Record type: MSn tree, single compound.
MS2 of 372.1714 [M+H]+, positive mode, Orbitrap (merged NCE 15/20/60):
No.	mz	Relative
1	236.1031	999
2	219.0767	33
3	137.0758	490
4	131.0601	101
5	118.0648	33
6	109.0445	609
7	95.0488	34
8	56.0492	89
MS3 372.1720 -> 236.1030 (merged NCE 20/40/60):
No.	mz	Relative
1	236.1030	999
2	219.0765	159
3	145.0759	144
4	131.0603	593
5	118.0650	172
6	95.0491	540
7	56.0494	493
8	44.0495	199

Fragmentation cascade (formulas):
C20H23FN3O3+ -(C9H9F)-> C11H14N3O3+
FORMULA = C20H22FN3O3
SMILES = CC(C)(NCC(O)Cn1c(-c2ccccc2)noc1=O)c1cccc(F)c1
